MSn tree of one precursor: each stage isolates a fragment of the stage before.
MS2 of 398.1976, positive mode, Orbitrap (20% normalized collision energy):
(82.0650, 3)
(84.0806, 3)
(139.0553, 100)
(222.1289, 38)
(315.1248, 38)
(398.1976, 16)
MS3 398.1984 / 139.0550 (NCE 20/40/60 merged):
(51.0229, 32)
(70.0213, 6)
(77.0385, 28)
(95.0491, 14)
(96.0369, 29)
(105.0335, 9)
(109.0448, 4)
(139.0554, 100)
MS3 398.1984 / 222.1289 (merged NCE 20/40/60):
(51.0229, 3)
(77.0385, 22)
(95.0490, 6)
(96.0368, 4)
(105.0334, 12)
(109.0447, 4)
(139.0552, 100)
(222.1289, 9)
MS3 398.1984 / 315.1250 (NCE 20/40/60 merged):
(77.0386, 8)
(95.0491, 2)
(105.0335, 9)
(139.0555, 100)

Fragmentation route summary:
C21H25FN5O2+, minus C13H17N5O gives C8H8FO+
C21H25FN5O2+, minus C8H8N4O gives C13H17FNO+
Adduct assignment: [M+H]+
Formula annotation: C21H24FN5O2
Q: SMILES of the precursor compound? COc1ccc(CN2CCC(Oc3ncc(-c4cnn(C)c4)cn3)CC2)cc1F
What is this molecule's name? 2-({1-[(3-fluoro-4-methoxyphenyl)methyl]piperidin-4-yl}oxy)-5-(1-methyl-1H-pyrazol-4-yl)pyrimidine
